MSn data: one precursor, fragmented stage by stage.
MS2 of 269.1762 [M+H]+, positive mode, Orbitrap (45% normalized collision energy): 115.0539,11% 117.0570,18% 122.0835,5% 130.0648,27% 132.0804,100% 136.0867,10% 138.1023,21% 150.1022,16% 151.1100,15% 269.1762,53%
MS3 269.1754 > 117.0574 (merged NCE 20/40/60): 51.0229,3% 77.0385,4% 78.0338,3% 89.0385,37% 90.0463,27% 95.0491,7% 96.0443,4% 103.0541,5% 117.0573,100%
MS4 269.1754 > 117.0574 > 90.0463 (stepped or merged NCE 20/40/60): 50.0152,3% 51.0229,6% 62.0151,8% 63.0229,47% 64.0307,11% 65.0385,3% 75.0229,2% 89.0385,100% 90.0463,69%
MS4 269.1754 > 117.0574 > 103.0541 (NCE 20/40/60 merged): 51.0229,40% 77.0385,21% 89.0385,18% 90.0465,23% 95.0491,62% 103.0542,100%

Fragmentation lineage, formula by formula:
C16H21N4+ -(C8H14N3)-> C8H7N+ -(CHN)-> C7H6+
C16H21N4+ -(C8H14N3)-> C8H7N+ -(N)-> C8H7+
MolecularFormula: C16H20N4. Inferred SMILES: CC(C)c1cc(N2CCCC2c2cccnc2)ncn1.
